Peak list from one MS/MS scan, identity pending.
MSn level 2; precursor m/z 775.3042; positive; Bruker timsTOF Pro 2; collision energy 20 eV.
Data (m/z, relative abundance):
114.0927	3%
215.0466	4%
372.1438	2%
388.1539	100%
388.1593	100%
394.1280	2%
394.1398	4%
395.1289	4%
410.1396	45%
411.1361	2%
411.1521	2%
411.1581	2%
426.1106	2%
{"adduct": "[2M+H]+", "precursor_ion": "C42H45F2N2O10+", "fragments": "114.0927 C6H12NO+", "formula": "C21H22FNO5", "rdbe": "11", "groups": "carboxylic acid, amide, benzene ring, aryl fluoride", "smiles": "O=C(O)CCN(C(=O)c1ccc(Oc2cccc(F)c2)cc1)C1CCOCC1", "name": "3-{1-[4-(3-fluorophenoxy)phenyl]-N-(oxan-4-yl)formamido}propanoic acid"}
